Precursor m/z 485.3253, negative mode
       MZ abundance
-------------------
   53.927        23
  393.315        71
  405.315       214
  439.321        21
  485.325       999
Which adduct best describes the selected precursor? [M-H]-
Formula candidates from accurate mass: C20H48Cl2N8O (-0.5 ppm), C18H47ClN10OS (-3.7 ppm), C30H46O5 (-4.0 ppm); 38 CHNOPSFCl formulas within 5 ppm
Which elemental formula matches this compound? C30H46O5
Give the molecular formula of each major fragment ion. 405.315 C29H41O-; 393.315 C28H41O-
Double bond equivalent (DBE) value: 8
Chemical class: Lipids and lipid-like molecules > Prenol lipids > Triterpenoids
Origin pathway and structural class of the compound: Terpenoids / Triterpenoids / Oleanane triterpenoids
What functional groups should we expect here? carboxylic acid; aldehyde; alcohol
Best-matching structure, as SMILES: CC12CCC(O)C(C)(C=O)C1CCC1(C)C2CC=C2C3CC(C)(C)CCC3(C(=O)O)C(O)CC21C
Library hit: Quillaic acid
Which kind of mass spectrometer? Orbitrap ID-X
Which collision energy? NCE 20/45/60 merged
